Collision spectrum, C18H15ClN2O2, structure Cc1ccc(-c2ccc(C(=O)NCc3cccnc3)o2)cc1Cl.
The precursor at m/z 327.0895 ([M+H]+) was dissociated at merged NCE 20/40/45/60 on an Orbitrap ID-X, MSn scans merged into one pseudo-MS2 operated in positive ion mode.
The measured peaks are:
327.0891=0.55[C18H16ClN2O2+] 309.0788=0.12[C18H14ClN2O+] 219.0208=0.39[C12H8ClO2+] 163.0308=1.00[C10H8Cl+]
156.0680=0.05[C10H8N2+] 155.0602=0.05[C10H7N2+] 145.0647=0.04 128.0619=0.44[C10H8+]
127.0541=0.10[C10H7+] 126.0463=0.09[C10H6+] 110.0599=0.03 105.0446=0.03[C6H5N2+]
102.0463=0.15 95.0491=0.08 92.0493=0.17[C6H6N+] 78.0463=0.07
77.0385=0.14[C6H5+] 75.0228=0.04[C6H3+] 65.0385=0.14 51.0229=0.04[C4H3+]
